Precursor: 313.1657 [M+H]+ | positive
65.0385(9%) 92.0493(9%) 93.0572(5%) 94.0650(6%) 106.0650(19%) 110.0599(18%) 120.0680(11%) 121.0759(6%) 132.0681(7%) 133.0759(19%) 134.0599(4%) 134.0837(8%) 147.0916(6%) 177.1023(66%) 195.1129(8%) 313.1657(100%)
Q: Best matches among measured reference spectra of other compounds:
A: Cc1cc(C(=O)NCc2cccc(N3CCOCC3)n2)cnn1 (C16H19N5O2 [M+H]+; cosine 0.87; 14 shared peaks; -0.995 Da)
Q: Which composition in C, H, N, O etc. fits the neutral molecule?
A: C17H20N4O2
Q: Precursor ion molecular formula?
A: C17H21N4O2+
Q: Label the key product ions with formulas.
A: 177.1023 C10H13N2O+; 134.0837 C8H10N2+; 133.0759 C8H9N2+; 120.0680 C7H8N2+; 92.0493 C6H6N+
Q: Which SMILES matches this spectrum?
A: Cc1cccc(C(=O)NCc2cccc(N3CCOCC3)n2)n1
Q: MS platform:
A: Orbitrap ID-X, MSn scans merged into one pseudo-MS2
Q: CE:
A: NCE 20/40/45/60 merged
